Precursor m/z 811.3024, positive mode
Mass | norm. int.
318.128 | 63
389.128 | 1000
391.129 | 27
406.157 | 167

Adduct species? [2M+H]+. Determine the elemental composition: C18H23N5O4S. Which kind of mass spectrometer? Bruker timsTOF Pro 2. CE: 40 eV. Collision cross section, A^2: 267.4.
